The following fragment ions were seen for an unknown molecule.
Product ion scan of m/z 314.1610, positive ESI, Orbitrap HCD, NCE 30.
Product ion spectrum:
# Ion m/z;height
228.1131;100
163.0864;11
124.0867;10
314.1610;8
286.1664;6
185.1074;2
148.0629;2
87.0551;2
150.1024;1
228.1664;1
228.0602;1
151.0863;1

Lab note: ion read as [M+H]+, so M = 314.1610 - 1.0073 = 313.1537 Da.
Neutral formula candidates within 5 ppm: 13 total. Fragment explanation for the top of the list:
C16H19N5O2 -0.5 ppm, 99%
C8H21ClFN9O -1.4 ppm, 89%
C11H20ClN9 +2.2 ppm, 82%
C11H19F4N5O +3.7 ppm, 86%
Fragment-based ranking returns C16H19N5O2; error = -0.5 ppm, RDBE = 10.
My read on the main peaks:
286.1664 C15H20N5O+, loss of carbon monoxide (CO)
228.1131 C13H14N3O+, loss of C3H6N2O
163.0864 C9H11N2O+, loss of C7H9N3O
Final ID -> c1(-c2ccnn2C)ccc(CCNC(=O)N2CCNC2=O)cc1 | C16H19N5O2
